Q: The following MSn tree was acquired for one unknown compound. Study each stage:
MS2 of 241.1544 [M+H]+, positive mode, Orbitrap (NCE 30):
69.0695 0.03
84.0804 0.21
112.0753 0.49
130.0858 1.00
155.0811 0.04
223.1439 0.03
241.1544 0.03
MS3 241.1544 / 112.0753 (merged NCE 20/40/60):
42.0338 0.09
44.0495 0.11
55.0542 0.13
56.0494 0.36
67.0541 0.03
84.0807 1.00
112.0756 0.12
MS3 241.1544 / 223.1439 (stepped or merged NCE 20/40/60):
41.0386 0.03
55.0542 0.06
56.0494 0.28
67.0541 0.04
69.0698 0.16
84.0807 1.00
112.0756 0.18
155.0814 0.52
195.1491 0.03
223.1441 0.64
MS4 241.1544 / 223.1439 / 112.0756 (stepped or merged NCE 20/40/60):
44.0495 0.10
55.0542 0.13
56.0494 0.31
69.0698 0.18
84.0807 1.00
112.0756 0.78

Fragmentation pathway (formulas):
C12H21N2O3+, minus C6H11NO2 gives C6H10NO+
C12H21N2O3+, minus H2O gives C12H19N2O2+, minus C6H9NO gives C6H10NO+
Write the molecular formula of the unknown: C12H20N2O3
Connectivity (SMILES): O=C(O)C1CCCN(C(=O)NC2CCCC2)C1
Putative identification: 1-(cyclopentylcarbamoyl)piperidine-3-carboxylic acid
